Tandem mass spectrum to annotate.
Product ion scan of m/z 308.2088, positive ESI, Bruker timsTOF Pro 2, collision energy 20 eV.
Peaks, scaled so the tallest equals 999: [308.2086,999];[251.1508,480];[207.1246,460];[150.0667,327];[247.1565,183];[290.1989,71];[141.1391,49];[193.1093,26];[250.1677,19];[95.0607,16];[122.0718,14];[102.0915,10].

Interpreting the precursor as [M+H]+ gives M = 308.2088 - 1.0073, i.e. 307.2015 Da.
Against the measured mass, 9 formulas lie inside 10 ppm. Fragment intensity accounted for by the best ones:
C12H26FN5O3 -1.4 ppm, 20%
C15H25N5O2 +2.3 ppm, 100%
C15H33NOS2 +3.8 ppm, 75%
C10H26ClN9 +5.1 ppm, 93%
C14H29NO6 +6.6 ppm, 62%
Annotation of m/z 290.1989 as C15H24N5O+ requires C15H25N5O2; C10H26ClN9 cannot supply it.
The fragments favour C15H25N5O2 (+2.3 ppm; RDBE 6).
Diagnostic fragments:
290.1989 C15H24N5O+, loss of water (H2O)
251.1508 C12H19N4O2+, loss of C3H7N
247.1565 C13H19N4O+, loss of C2H7NO
207.1246 C10H15N4O+, loss of C5H11NO
150.0667 C7H8N3O+, loss of C8H18N2O
141.1391 C8H17N2+, loss of C7H9N3O2
Product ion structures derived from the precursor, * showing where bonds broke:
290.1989 *CCN1C(C)CN(C(=O)c2cnc(N(C)C)cn2)CC1C
150.0667 *C(=O)c1cnc(N(C)C)cn1
141.1391 *CCN1C(C)CN(*)CC1C
Answer: C15H25N5O2, CC1CN(C(=O)c2cnc(N(C)C)cn2)CC(C)N1CCO
